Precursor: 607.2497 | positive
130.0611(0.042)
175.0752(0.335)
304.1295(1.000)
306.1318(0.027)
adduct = [2M+H]+
formula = C15H17N3O4
fragments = 304.1295 C15H18N3O4+; 175.0752 C11H11O2+; 130.0611 C4H8N3O2+
groups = amide; methoxy; urea; benzene ring; furan
smiles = COc1cccc2cc(C(C)NC(=O)C3CNC(=O)N3)oc12
instrument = Bruker timsTOF Pro 2
collision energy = 20 eV
ccs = 221.5
